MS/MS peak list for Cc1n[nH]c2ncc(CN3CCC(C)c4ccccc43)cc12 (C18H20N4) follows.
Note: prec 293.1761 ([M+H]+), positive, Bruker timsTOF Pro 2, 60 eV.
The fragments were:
+++ (over 30%): 92.0496 [C6H6N+], 118.0527, 119.0606, 146.0717 [C8H8N3+] | ++ (5 to 30%): 65.0387 [C5H5+], 78.0340, 105.0450, 117.0453 [C7H5N2+], 117.0575 [C8H7N+], 145.0641 [C8H7N3+]
